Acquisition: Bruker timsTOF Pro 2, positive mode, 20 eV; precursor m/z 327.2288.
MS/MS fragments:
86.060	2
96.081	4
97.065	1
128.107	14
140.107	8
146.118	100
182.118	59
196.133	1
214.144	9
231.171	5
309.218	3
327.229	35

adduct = [M+H]+
precursor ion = C17H31N2O4+
formula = C17H30N2O4
rdbe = 4
groups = amide; alcohol; methoxy; piperidine
smiles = COCC1(O)CCN(C(=O)CC(C)NC(=O)C2CCCC2)CC1
name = N-{4-[4-hydroxy-4-(methoxymethyl)piperidin-1-yl]-4-oxobutan-2-yl}cyclopentanecarboxamide
